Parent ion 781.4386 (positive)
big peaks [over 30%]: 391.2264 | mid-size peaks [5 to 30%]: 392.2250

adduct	[2M+H]+
formula	C22H26N6O
rdbe	13
instrument	Bruker timsTOF Pro 2
collision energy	20 eV
ccs	271.2
